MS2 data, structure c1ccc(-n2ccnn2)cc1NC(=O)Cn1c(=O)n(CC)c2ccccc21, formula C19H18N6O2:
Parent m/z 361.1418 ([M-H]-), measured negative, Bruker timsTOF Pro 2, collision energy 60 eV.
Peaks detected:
117.046 27,
130.054 4,
131.062 9,
132.033 20,
133.041 100,
157.041 7,
161.072 22
CCS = 191.8
